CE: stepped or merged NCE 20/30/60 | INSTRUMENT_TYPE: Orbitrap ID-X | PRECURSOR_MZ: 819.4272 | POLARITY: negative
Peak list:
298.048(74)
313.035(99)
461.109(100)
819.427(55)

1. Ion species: [M+Cl]-
2. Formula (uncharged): C41H68O14
3. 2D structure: CC(C)(OC1OC(CO)C(O)C(O)C1O)C1CCC(C)(C2C(O)CC3(C)C4CC(O)C5C(C)(C)C(OC6OCC(O)C(O)C6O)CCC56CC46CCC23C)O1
4. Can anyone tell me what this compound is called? Isoastragaloside IV
5. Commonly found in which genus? Astragalus
